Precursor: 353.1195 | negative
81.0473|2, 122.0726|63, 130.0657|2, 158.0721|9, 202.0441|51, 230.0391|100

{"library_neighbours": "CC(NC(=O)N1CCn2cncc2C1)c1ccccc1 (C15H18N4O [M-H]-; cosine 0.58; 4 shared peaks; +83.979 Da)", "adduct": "[M-H]-", "formula": "C17H18N6OS", "fragments": "230.0391 C11H8N3OS-, 202.0441 C10H8N3S-, 158.0721 C9H8N3-", "groups": "amide, benzene ring, pyrimidine", "smiles": "Cc1cccc(-c2nnc(Sc3cc(C)nc(C)n3)n2CC(N)=O)c1", "instrument": "Bruker timsTOF Pro 2", "collision_energy": "40 eV", "ccs": "192.8"}
